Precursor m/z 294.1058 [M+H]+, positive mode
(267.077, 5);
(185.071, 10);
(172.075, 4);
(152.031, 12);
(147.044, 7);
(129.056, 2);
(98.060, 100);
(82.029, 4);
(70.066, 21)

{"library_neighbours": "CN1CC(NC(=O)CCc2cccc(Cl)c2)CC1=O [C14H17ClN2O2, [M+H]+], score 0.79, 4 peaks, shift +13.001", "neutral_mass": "293.0976", "formula": "C14H13F2N3O2", "fragments": "152.031 C8H4F2N+, 98.060 C5H8NO+, 70.066 C4H8N+", "rdbe": "9", "smiles": "c1(C#N)c(F)cc(CNC(=O)C2CCCC(=O)N2)cc1F", "instrument": "Bruker timsTOF Pro 2", "collision_energy": "40 eV", "ccs": "178.0"}
